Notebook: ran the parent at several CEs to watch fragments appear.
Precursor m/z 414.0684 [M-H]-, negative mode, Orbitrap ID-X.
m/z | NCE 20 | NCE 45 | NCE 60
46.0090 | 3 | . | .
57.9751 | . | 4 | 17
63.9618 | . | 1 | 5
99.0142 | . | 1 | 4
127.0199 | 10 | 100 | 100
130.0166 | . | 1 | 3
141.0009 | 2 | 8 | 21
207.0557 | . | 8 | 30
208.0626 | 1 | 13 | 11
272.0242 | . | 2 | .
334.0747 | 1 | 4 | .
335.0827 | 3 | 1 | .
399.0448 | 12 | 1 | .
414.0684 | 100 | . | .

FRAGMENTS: 399.0448 C17H13N5O3S2-, 141.0009 C6H5O2S-
FORMULA: C18H17N5O3S2
SMILES: CCc1nnc2sc(-c3ccc(OC)c(NS(=O)(=O)c4ccccc4)c3)nn12
NAME: N-[5-(3-ethyl[1,2,4]triazolo[3,4-b][1,3,4]thiadiazol-6-yl)-2-methoxyphenyl]benzenesulfonamide
